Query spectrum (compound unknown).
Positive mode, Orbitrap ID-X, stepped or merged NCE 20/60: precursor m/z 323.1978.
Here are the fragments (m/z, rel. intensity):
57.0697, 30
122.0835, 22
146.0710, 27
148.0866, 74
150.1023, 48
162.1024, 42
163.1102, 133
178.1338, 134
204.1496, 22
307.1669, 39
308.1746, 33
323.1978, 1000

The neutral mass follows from [M+H]+ as 323.1978 - 1.0073 = 322.1905 Da.
Neutral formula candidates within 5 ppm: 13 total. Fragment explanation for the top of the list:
C18H22N6 -0.2 ppm, 100%
C10H23F5N6 +0.3 ppm, 21%
C15H23FN6O -3.8 ppm, 100%
Rather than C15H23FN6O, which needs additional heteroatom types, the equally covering C18H22N6 is selected (-0.2 ppm, RDBE 11).
Product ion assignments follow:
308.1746 C17H20N6+, loss of a methyl radical (CH3)
307.1669 C17H19N6+, loss of CH4
178.1338 C10H16N3+, loss of C8H7N3
163.1102 C9H13N3+, loss of C9H10N3
162.1024 C9H12N3+, loss of C9H11N3
150.1023 C8H12N3+, loss of C10H11N3
148.0866 C8H10N3+, loss of C10H13N3
57.0697 C4H9+, loss of C14H14N6; butyl cation
Structural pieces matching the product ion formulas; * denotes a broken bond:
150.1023 *N(*)c1ccc(C(C)(C)C)nn1
148.0866 *N(*)c1ccc(C(C)(C)C)nn1
57.0697 *C(C)(C)C
It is 5-[4-(6-tert-butylpyridazin-3-yl)piperazin-1-yl]pyridine-2-carbonitrile, C18H22N6; SMILES string CC(C)(C)c1ccc(N2CCN(c3ccc(C#N)nc3)CC2)nn1.
